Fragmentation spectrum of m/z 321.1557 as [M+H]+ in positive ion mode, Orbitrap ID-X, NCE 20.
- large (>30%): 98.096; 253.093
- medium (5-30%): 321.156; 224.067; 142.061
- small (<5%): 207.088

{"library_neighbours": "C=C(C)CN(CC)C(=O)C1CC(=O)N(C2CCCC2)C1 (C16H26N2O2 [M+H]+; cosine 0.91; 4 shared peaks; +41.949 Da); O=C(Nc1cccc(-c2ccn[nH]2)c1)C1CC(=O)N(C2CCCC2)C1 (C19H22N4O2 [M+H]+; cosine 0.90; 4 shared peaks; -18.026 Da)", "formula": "C15H20N4O4", "smiles": "O=C(O)Cn1cc(NC(=O)C2CC(=O)N(C3CCCC3)C2)cn1"}
